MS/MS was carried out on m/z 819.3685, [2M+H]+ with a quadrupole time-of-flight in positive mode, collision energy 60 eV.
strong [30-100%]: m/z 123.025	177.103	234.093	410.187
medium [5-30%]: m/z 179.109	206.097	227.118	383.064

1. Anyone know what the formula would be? C23H24FN3O3
2. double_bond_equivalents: 13
3. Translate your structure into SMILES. O=C(Nc1ccc(N2CCCC2=O)cc1)C1CCN(C(=O)c2ccc(F)cc2)CC1
4. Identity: 1-(4-fluorobenzoyl)-N-[4-(2-oxopyrrolidin-1-yl)phenyl]piperidine-4-carboxamide
